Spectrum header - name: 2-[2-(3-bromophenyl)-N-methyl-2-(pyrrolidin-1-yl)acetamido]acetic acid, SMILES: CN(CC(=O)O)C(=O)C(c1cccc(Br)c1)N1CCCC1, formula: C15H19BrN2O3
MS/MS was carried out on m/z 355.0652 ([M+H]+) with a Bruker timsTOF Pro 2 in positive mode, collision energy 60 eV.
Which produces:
90.0462(9%); 117.0580(8%); 129.0707(12%); 130.0779(29%); 160.0761(7%); 168.9652(100%); 195.9758(12%); 238.0228(51%)
CCS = 173.2
